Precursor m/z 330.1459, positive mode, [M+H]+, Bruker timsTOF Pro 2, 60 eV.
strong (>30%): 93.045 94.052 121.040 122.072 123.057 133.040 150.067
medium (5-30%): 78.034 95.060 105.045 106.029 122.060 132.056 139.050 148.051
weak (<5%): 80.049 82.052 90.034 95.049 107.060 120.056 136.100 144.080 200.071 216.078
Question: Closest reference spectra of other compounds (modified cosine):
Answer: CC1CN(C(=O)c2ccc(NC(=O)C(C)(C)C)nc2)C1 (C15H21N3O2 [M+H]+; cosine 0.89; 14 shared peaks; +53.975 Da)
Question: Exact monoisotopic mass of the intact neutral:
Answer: 329.1376
Question: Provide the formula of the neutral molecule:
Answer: C17H19N3O4
Question: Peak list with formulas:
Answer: 150.067 C7H8N3O+; 133.040 C7H5N2O+; 123.057 C6H7N2O+; 122.072 C6H8N3+; 121.040 C6H5N2O+; 105.045 C6H5N2+; 94.052 C5H6N2+; 93.045 C5H5N2+
Question: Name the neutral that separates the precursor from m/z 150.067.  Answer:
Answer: C10H12O3
Question: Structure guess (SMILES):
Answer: CC(C)Nc1ccc(C(=O)N2CCc3occc3C2C(=O)O)cn1
